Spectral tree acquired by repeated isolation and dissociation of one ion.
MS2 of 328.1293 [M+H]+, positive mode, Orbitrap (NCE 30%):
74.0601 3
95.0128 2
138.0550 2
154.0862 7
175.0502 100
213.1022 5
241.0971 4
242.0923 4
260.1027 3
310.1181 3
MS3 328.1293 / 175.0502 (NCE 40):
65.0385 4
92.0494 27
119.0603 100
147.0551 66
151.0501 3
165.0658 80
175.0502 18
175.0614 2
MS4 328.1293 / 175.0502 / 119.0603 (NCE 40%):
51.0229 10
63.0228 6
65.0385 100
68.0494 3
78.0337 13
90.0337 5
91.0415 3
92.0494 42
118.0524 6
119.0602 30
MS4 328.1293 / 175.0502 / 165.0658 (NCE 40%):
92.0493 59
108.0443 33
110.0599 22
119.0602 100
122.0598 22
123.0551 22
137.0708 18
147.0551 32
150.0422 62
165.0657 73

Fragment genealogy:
C17H18N3O4+, minus C8H11NO2 gives C9H7N2O2+, minus C2O2 gives C7H7N2+
{"formula": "C17H17N3O4", "name": "6-[2-(furan-2-yl)morpholine-4-carbonyl]-1-methyl-2,3-dihydro-1H-1,3-benzodiazol-2-one", "smiles": "Cn1c(=O)[nH]c2ccc(C(=O)N3CCOC(c4ccco4)C3)cc21"}
